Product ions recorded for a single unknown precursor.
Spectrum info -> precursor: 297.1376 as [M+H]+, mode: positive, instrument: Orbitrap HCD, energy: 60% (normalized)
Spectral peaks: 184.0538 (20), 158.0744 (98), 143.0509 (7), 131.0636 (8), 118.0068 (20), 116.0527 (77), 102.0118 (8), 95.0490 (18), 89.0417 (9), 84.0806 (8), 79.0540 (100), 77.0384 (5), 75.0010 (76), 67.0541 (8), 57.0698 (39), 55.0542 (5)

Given [M+H]+, one obtains M = 297.1376 - 1.0073 = 296.1303 Da.
There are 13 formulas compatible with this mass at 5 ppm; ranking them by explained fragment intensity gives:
C13H20N4O2S -1.3 ppm, 100%
C8H21ClN8S +1.6 ppm, 91%
C10H18F2N4O4 +2.4 ppm, 40%
C15H21ClN2O2 +3.9 ppm, 36%
C14H21N2O3P +4.5 ppm, 36%
A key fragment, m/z 95.0490, matches C6H7O+ derived from C13H20N4O2S and has no counterpart in C8H21ClN8S.
Formula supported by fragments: C13H20N4O2S, -1.3 ppm, RDBE 6.
Top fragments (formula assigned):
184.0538 C7H10N3OS+, loss of C6H11NO
158.0744 C6H12N3S+, loss of C7H9NO2
95.0490 C6H7O+, loss of C7H14N4OS
79.0540 C6H7+, loss of C7H14N4O2S
57.0698 C4H9+, loss of C9H12N4O2S; butyl cation
Rough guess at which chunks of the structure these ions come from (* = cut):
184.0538 *C(=O)Nc1nc(C(C)(C)C)ns1
158.0744 *Nc1nc(C(C)(C)C)ns1
95.0490 *C1C=CC(CO)C1
79.0540 *CC1C=CC(*)C1
The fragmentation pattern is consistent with N(C(=O)Nc1nc(C(C)(C)C)ns1)C1C=CC(CO)C1, formula C13H20N4O2S.
